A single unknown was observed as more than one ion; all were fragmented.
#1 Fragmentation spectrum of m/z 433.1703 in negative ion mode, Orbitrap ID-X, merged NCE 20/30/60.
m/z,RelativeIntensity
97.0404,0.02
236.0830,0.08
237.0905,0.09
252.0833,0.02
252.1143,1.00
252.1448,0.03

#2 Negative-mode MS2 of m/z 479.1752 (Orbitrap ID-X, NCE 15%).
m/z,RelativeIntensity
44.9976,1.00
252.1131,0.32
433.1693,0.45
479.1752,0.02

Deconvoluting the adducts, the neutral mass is 434.1776 from 433.1703 as [M-H]-, 434.1770 from 479.1752 as [M+HCOO]-.
Question: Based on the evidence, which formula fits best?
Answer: C24H26N4O2S
Question: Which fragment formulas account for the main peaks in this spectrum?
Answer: from the [M+HCOO]- precursor, 433.1693 C24H25N4O2S-, 252.1131 C15H14N3O-
Question: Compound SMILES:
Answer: CC(C)c1ccc(-c2cc3c(=O)n(CCC(=O)NCCc4cccs4)ccn3n2)cc1
